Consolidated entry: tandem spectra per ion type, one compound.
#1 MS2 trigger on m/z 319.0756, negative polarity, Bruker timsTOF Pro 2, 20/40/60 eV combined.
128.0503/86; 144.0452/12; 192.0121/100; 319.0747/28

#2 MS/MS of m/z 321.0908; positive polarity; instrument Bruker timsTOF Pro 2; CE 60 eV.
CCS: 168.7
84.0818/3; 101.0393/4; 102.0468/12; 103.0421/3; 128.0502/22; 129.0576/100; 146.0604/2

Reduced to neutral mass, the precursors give 320.0829 from 319.0756 as [M-H]-, 320.0835 from 321.0908 as [M+H]+.
FORMULA	C15H16N2O4S
FRAGMENTS	from the [M+H]+ precursor, 129.0576 C9H7N+, 128.0502 C9H6N+, 84.0818 C5H10N+
NAME	1-(isoquinoline-8-sulfonyl)piperidine-2-carboxylic acid
SMILES	O=C(O)C1CCCCN1S(=O)(=O)c1cccc2ccncc12
